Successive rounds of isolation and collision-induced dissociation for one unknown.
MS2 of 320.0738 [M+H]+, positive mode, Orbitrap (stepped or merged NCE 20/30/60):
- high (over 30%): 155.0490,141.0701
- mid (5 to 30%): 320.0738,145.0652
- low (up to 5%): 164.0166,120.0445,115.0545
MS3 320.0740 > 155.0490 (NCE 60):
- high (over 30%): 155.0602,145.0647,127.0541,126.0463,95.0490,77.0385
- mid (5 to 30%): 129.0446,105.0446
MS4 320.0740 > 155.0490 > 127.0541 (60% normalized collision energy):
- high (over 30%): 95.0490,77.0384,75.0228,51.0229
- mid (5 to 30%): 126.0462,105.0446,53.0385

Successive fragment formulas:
C19H14NO2S+ -(C8H7NOS)-> C11H7O+ -(CO)-> C10H7+
1. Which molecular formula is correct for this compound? C19H13NO2S
2. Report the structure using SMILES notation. O=C(CSc1nc2ccccc2o1)c1ccc2ccccc2c1
3. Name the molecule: 2-[(Benzoxazole-2-ylthio)acetyl]naphthalene
